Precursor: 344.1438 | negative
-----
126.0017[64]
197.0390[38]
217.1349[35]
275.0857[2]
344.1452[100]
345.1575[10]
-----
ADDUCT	[M-H]-
NEUTRAL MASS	345.1511
CANDIDATE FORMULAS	C18H23N3O2S (-0.1 ppm), C11H26ClFN5O2P (+4.1 ppm), C13H29FNO4PS (-8.2 ppm); 57 CHNOPSFCl formulas within 10 ppm
FORMULA	C18H23N3O2S
SMILES	CN(C)C(CNC(=O)CCNC(=O)c1ccsc1)c1ccccc1
INSTRUMENT	Bruker timsTOF Pro 2
COLLISION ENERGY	stepped 20/40/60 eV
CCS	183.5
